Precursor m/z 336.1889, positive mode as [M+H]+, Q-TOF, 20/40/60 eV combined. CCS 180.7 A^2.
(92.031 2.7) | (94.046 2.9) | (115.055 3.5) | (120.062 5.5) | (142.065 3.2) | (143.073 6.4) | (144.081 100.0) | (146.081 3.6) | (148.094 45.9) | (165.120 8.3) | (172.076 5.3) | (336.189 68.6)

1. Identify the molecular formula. C18H23F2N3O
2. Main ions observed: 165.120 C7H15F2N2+, 148.094 C7H12F2N+, 144.081 C10H10N+
3. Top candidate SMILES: Cc1ccc2c(CC(=O)NC3CCN(CC(F)F)CC3)c[nH]c2c1
